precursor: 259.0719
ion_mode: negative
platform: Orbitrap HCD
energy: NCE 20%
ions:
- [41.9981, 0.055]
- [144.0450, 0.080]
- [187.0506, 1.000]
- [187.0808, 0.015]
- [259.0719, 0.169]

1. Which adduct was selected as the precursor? [M-H]-
2. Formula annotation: C13H12N2O4
3. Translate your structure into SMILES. O=C(O)CCNC(=O)c1cc2ccccc2c(=O)[nH]1
